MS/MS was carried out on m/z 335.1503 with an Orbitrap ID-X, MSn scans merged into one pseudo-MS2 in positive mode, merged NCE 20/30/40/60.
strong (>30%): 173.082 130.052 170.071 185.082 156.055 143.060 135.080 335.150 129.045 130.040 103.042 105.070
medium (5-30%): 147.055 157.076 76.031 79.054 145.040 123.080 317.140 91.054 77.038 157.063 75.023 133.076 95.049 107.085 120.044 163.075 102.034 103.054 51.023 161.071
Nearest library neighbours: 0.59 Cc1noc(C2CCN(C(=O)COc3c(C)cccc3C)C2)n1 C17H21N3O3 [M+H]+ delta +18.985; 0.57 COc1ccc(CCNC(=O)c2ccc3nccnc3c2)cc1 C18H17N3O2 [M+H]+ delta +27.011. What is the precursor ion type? [M+H]+. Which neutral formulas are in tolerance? C19H18N4O2 (+0.1 ppm), C13H23ClF4N2O (-1.4 ppm), C13H24Cl2N6 (-2.8 ppm); 29 CHNOPSFCl formulas within 5 ppm. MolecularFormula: C19H18N4O2. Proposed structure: Cc1cc(C)cc(OCC(=O)NN=Cc2cnc3ccccc3n2)c1.
